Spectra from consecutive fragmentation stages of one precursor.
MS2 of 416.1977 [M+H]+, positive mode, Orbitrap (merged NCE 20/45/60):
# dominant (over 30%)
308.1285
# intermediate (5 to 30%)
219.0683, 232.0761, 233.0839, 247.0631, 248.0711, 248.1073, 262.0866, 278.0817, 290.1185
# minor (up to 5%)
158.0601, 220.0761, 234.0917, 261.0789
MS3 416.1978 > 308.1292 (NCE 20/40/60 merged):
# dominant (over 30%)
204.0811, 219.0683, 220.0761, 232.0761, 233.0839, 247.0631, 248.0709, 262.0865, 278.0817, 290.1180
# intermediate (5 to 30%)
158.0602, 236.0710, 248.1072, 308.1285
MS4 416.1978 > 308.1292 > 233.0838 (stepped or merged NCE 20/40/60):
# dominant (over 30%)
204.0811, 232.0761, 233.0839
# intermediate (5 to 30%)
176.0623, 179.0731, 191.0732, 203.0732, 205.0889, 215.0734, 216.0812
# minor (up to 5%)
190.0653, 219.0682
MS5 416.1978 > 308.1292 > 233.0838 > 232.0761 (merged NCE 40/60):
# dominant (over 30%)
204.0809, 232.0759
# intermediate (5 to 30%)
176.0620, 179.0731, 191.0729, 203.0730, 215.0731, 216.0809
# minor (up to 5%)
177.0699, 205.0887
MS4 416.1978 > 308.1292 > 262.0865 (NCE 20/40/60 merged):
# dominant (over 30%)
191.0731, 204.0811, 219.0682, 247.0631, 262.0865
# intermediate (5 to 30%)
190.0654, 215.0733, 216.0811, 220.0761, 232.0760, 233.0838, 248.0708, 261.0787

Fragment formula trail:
C25H26N3O3+ -(C6H8N2)-> C19H18NO3+ -(C3H7O2)-> C16H11NO+ -(H)-> C16H10NO+
C25H26N3O3+ -(C6H8N2)-> C19H18NO3+ -(C2H6O)-> C17H12NO2+
{"formula": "C25H25N3O3", "smiles": "c1cnc(NC(c2ccc(OC)c(OCC)c2)c2ccc3cccnc3c2O)cc1C"}
